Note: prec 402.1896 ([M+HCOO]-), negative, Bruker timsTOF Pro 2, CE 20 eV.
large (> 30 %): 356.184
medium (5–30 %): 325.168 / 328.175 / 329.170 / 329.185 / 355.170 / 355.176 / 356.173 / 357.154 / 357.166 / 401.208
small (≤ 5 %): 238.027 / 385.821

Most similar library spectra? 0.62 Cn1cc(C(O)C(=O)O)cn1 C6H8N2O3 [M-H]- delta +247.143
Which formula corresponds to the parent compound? C17H23N7O2
Annotated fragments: 356.184 C17H22N7O2-; 329.170 C16H21N6O2-
Calc. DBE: 10
